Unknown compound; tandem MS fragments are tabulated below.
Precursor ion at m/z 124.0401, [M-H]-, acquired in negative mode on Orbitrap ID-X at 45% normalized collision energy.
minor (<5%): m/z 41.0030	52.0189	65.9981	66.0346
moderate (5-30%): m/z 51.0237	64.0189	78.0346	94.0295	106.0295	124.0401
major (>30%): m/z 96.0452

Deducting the [M-H]- adduct from the precursor gives 124.0401 + 1.0073 = 125.0474 Da.
The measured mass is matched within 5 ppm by C6H7NO2 alone (-2.4 ppm, RDBE 4).
Assigned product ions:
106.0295 C6H4NO-, loss of water (H2O)
96.0452 C5H6NO-, loss of carbon monoxide (CO)
94.0295 C5H4NO-, loss of formaldehyde (CH2O)
78.0346 C5H4N-, loss of CH2O2
66.0346 C4H4N-, loss of C2H2O2
64.0189 C4H2N-, loss of C2H4O2
Conclusion: 6-(hydroxymethyl)pyridin-3-ol, C6H7NO2, OCc1ccc(O)cn1.
Predicted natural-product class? Alkaloids; Nicotinic acid alkaloids; Pyridine alkaloids
